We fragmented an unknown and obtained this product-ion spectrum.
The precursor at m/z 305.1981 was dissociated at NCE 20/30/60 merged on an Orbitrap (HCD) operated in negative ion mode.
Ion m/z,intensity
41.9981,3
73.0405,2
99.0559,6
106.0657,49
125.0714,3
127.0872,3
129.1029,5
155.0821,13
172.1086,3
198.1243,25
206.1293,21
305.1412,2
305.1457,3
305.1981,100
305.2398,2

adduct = [M-H]-
neutral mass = 306.2056
precursor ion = C16H25N4O2-
fragments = 206.1293 C11H16N3O-; 198.1243 C9H16N3O2-; 155.0821 C7H11N2O2-; 106.0657 C7H8N-; 99.0559 C4H7N2O-
diagnostic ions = 41.9981 = cyanate
formula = C16H26N4O2
rdbe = 6
groups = amide; primary amine; aniline nitrogen; benzene ring
smiles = CC(C)C(N)C(=O)NCC(=O)NCCN(C)c1ccccc1
